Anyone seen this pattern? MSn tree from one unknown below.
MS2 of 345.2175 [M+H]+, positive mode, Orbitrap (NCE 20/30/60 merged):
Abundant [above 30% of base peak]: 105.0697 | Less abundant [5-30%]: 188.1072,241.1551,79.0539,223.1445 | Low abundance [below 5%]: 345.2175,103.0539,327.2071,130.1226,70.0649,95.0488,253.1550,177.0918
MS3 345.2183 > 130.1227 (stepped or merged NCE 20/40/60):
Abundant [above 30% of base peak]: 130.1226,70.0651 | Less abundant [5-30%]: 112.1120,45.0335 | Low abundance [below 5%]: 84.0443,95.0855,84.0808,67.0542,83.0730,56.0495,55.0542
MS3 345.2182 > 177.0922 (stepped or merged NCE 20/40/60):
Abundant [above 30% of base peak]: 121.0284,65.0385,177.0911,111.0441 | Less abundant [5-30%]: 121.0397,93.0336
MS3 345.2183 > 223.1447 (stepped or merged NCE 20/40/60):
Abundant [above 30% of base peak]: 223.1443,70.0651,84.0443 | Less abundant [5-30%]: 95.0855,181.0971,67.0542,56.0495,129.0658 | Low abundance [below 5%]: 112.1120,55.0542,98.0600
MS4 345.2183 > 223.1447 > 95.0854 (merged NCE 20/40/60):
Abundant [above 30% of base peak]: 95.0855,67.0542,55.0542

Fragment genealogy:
C20H29N2O3+ -(C13H13NO2)-> C7H16NO+
C20H29N2O3+ -(C9H16N2O)-> C11H13O2+
C20H29N2O3+ -(C8H10O)-> C12H19N2O2+ -(C5H8N2O2)-> C7H11+
Empirical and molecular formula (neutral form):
C20H28N2O3
Resolved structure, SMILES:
Cc1ccc(CN2C(=O)CCC2C(=O)N2CCCC2CC(C)O)cc1
